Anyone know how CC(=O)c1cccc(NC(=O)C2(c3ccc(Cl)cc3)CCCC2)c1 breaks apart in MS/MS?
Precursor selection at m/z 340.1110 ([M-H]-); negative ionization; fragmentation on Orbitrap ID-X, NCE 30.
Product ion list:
m/z:
126.995 143.086 160.040 175.031 175.076 177.047 179.062 340.110
norm. int.:
8 2 6 5 2 100 43 31
annotation:
- [C11H11-] [C9H6NO2-] [C11H8Cl-] - [C11H10Cl-] [C11H12Cl-] [C20H19ClNO2-]
